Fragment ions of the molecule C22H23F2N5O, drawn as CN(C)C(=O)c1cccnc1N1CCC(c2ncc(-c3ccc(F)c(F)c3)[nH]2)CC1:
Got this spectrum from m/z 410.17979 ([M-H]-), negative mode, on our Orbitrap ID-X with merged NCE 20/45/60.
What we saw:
93.04541/90  149.05896/80  164.08231/116  218.06579/164  219.07345/66  233.08903/494  245.08905/66  410.17974/999
